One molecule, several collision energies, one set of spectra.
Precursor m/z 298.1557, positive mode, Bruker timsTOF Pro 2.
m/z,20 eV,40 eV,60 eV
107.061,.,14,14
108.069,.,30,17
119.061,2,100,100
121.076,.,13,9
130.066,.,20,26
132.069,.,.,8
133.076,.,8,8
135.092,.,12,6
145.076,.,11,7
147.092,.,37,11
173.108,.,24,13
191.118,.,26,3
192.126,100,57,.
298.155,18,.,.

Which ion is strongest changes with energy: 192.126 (C11H16N2O+) at the low end, 119.061 (C7H7N2+) at the high end.
So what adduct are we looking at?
[M+H]+
For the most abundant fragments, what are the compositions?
192.126 C11H16N2O+; 191.118 C11H15N2O+; 173.108 C11H13N2+; 147.092 C9H11N2+; 145.076 C9H9N2+; 135.092 C8H11N2+; 130.066 C9H8N+; 121.076 C7H9N2+
Neutral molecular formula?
C17H19N3O2
What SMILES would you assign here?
N#Cc1ccc(CNc2ccccc2N2CCC(O)CC2)o1
